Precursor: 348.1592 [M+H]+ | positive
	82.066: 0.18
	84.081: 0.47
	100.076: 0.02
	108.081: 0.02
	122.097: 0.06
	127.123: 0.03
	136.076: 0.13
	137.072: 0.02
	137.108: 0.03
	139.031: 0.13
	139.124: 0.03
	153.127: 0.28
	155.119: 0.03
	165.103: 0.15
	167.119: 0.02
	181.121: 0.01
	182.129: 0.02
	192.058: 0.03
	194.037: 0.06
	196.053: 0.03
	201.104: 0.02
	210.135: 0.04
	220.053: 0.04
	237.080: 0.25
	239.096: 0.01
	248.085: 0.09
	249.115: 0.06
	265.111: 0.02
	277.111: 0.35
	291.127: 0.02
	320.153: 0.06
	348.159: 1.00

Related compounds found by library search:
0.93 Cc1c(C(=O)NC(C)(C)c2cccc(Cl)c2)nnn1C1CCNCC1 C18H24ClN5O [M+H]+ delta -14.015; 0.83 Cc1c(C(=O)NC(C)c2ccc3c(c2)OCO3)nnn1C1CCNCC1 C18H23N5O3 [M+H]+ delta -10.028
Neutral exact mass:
347.1513
Composition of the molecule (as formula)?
C17H22ClN5O
Major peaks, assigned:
210.135 C9H16N5O+; 139.031 C8H8Cl+; 122.097 C8H12N+; 84.081 C5H10N+; 82.066 C5H8N+
Any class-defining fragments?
84.081 = tetrahydropyridinium (piperidine type)
Q: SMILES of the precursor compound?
Cc1c(C(=O)NC(C)c2cccc(Cl)c2)nnn1C1CCNCC1
Which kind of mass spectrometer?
Bruker timsTOF Pro 2
Collision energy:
20 eV
Collision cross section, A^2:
197.7
